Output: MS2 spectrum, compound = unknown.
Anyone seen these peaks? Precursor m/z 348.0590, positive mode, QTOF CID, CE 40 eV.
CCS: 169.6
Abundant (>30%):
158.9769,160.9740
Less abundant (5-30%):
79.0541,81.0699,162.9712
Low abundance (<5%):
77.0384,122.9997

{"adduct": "[M+H]+", "formula": "C15H19Cl2NO2S", "smiles": "O=C(CSCc1ccc(Cl)cc1Cl)NC1(CCO)CCC1"}
